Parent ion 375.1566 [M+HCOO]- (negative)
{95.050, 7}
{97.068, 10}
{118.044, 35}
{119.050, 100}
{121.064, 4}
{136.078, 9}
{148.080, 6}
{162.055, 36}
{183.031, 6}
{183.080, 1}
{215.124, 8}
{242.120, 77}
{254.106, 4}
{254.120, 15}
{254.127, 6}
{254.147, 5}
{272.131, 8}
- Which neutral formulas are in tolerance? C18H22N2O4 (+1.3 ppm), C13H22F4N2O3 (+5.3 ppm), C14H28ClFO5 (-7.7 ppm); 47 CHNOPSFCl formulas within 10 ppm
- Suggest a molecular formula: C18H22N2O4
- Determine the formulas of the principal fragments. 242.120 C15H16NO2-; 162.055 C9H8NO2-; 119.050 C8H7O-
- Output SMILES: CNC(=O)C12CCOCC1CN(C(=O)c1ccc3c(c1)CCO3)C2
- State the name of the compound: (3aR,7aR)-2-(2,3-dihydro-1-benzofuran-5-carbonyl)-N-methyl-octahydropyrano[3,4-c]pyrrole-7a-carboxamide
- MS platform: Bruker timsTOF Pro 2
- Energy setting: 60 eV
- CCS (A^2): 188.0
